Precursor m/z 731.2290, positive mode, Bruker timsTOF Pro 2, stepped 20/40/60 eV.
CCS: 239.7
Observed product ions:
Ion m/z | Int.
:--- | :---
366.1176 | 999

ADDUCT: [2M+H]+
FORMULA: C16H14F3N5O2
